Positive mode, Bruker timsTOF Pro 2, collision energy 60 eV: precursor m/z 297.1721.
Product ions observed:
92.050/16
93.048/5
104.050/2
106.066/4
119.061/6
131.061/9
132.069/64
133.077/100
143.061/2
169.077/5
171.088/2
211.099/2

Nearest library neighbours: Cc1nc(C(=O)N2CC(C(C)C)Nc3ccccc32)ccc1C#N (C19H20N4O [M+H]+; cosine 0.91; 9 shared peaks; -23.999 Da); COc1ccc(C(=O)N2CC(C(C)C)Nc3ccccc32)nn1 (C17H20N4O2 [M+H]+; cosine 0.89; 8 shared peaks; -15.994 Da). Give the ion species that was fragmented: [M+H]+. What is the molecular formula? C17H20N4O. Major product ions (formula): 133.077 C8H9N2+, 132.069 C8H8N2+, 131.061 C8H7N2+, 119.061 C7H7N2+, 92.050 C6H6N+. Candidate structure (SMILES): c1(C(=O)N2CC(C(C)C)Nc3ccccc32)ccnc(C)n1.
